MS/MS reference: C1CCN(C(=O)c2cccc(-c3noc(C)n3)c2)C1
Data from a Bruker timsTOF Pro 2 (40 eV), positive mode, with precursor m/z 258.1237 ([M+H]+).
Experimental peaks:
Short (below 5%): [70.0653 [C4H8N+]	88.0309 [C7H4+]	104.0501 [C7H6N+]	118.0295 [C7H4NO+]	131.0610 [C8H7N2+]	144.0320 [C8H4N2O+]	201.1015	258.1236 [C14H16N3O2+]]
Medium (5-30%): [98.0601 [C5H8NO+]	130.0287 [C8H4NO+]	146.0238	216.1137 [C12H14N3O+]	217.0974]
Tall (above 30% of base peak): [90.0341 [C6H4N+]	117.0450 [C7H5N2+]	145.0400 [C8H5N2O+]	159.0556 [C9H7N2O+]	187.0508 [C10H7N2O2+]]
CCS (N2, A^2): 161.3
